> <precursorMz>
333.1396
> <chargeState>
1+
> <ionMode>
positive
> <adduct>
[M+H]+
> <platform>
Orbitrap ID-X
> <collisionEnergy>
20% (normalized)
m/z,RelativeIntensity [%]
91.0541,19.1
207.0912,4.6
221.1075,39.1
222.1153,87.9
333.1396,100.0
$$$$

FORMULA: C21H17FN2O
SMILES: Fc1ccc(OCc2nc3ccccc3n2Cc2ccccc2)cc1
NAME: 1-benzyl-2-[(4-fluorophenoxy)methyl]-1H-benzimidazole
